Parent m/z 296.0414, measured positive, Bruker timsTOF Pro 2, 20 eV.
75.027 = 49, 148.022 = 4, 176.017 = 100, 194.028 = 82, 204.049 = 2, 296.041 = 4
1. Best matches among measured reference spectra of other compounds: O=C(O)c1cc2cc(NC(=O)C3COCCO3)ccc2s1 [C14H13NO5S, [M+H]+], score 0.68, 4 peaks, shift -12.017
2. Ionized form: [M+H]+
3. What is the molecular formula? C13H13NO3S2
4. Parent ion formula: C13H14NO3S2+
5. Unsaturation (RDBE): 8
6. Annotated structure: CSC(C)C(=O)Nc1ccc2sc(C(=O)O)cc2c1
